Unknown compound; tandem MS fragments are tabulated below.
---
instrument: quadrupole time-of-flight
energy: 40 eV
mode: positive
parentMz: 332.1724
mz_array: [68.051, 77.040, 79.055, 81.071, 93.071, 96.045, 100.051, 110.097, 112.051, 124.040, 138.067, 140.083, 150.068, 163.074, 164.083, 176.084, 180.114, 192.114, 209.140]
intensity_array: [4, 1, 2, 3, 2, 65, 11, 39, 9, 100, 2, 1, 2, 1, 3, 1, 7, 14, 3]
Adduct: [M+H]+
Formula: C16H21N5O3
Smiles: Cn1c(C2C(C3CC3)CCN2C(=O)CCc2ccon2)n[nH]c1=O
